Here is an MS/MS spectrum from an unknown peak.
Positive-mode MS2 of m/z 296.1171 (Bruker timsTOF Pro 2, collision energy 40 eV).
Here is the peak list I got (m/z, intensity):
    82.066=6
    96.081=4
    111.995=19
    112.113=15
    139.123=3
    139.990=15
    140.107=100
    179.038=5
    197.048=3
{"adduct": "[M+H]+", "formula": "C14H18ClN3O2", "smiles": "CC(CNC(=O)c1ccc(Cl)cn1)N1CCCCC1=O"}
